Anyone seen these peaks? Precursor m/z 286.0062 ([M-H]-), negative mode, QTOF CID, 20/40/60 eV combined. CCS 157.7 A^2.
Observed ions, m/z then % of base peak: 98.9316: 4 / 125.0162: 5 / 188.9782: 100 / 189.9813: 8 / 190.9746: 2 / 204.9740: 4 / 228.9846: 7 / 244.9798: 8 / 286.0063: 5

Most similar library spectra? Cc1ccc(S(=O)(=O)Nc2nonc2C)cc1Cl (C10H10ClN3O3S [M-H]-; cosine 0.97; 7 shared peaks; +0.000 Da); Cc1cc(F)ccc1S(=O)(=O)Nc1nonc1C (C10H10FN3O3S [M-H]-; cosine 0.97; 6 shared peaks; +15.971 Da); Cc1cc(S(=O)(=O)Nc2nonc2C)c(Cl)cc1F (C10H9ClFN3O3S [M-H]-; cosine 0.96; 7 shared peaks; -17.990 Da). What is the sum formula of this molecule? C10H10ClN3O3S. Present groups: sulfonamide; benzene ring; aryl chloride. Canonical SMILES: c1cc(Cl)c(S(=O)(=O)Nc2nonc2C)cc1C.
